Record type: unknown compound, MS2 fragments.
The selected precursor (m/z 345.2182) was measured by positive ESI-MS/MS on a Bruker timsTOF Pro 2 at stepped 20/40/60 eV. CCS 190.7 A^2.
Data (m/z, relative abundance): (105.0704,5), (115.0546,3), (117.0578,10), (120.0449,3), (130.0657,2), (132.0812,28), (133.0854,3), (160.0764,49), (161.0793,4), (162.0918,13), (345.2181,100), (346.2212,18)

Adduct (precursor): [M+H]+
Give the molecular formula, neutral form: C20H28N2O3
What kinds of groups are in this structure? amide; pyridine; morpholine
Assigned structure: Cc1nc(C2CC2)ccc1C(=O)N1CC(C)OC2(CCOC(C)C2)C1
